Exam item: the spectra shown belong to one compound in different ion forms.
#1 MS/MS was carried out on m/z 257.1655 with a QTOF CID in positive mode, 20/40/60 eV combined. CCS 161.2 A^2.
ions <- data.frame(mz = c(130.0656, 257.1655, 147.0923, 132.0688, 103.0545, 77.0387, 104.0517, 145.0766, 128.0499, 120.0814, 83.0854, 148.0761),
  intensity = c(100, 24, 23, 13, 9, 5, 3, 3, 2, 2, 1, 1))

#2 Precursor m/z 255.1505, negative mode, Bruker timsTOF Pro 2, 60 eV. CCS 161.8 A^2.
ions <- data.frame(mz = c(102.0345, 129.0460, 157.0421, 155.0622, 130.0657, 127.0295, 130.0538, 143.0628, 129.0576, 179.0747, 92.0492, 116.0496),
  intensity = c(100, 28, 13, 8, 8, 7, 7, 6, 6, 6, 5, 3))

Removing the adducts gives 256.1582 from 257.1655 as [M+H]+; 256.1578 from 255.1505 as [M-H]-.
Formula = C16H20N2O
Fragments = from the [M+H]+ precursor, 147.0923 C9H11N2+; 132.0688 C8H8N2+; 130.0656 C9H8N+; 77.0387 C6H5+
Smiles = Cc1[nH]c2ccccc2c1NC(=O)CCC1(C)CC1
